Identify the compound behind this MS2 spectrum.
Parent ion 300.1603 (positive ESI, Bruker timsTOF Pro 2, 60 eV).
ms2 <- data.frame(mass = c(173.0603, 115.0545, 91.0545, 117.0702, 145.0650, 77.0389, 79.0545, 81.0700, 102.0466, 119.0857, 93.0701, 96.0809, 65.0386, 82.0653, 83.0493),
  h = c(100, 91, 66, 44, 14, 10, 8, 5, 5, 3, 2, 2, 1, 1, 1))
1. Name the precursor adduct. [M+H]+
2. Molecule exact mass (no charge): 299.1521
3. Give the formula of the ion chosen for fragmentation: C18H22NO3+
4. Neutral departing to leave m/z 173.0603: C7H13NO
5. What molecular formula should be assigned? C18H21NO3
6. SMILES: Cc1cc2occ(C(=O)N3CCC4(CCOC4)C3)c2cc1C
